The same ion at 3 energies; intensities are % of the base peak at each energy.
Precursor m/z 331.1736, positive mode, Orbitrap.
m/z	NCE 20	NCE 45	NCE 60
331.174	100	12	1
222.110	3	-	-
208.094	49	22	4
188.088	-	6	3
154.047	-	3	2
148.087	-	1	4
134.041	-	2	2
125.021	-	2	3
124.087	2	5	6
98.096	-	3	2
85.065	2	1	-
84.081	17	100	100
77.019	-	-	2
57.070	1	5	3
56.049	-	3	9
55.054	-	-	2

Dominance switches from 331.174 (C15H22F3N4O+) to 84.081 (C5H10N+) across the collision energy range.
Adduct	[M+H]+
Fragments	208.094 C9H13F3NO+, 84.081 C5H10N+
Formula	C15H21F3N4O
Smiles	Cc1cnc(N(C)C2CCCN(C(=O)CCC(F)(F)F)C2)nc1
